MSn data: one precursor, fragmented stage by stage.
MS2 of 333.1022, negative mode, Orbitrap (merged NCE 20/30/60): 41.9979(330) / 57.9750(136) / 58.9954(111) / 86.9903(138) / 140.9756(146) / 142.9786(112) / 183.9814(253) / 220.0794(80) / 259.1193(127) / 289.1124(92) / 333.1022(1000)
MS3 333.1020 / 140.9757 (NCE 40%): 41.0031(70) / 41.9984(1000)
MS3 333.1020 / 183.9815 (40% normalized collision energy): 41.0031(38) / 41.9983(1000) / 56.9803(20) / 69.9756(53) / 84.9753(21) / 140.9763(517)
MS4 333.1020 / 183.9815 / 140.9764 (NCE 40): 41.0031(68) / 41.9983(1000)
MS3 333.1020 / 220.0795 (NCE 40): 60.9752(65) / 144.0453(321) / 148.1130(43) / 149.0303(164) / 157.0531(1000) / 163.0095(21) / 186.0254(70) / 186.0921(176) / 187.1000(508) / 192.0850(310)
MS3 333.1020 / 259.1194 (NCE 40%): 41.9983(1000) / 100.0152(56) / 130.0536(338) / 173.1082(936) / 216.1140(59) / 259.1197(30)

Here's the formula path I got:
C15H17N4O3S-, minus C11H16N2O gives C4HN2O2S-
C15H17N4O3S-, minus C10H15N gives C5H2N3O3S-, minus CHNO gives C4HN2O2S-
C15H17N4O3S-, minus C3H3N3O2 gives C12H14NOS-
{"adduct": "[M-H]-", "formula": "C15H18N4O3S", "smiles": "CCCCc1ccc(NC(=O)CSc2n[nH]c(=O)[nH]c2=O)cc1"}
